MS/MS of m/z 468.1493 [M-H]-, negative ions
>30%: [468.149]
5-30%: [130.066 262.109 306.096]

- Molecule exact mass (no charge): 469.1584
- Formula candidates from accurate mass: C17H26ClF6N3O3 (-0.2 ppm), C19H29F2NO8S (-3.4 ppm), C21H27NO11 (-3.9 ppm); 141 CHNOPSFCl formulas within 5 ppm
- Which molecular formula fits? C21H27NO11
- Which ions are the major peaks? 306.096 C15H16NO6-; 262.109 C14H16NO4-; 130.066 C9H8N-
- What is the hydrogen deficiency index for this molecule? 9
- Moieties: carboxylic acid; alcohol; glycoside; benzene ring; indole
- Please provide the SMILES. O=C(O)Cc1cn(C2OCC(O)C(O)C2OC2OC(CO)C(O)C(O)C2O)c2ccccc12
- Instrument: Orbitrap ID-X
- Which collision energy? 20% (normalized)
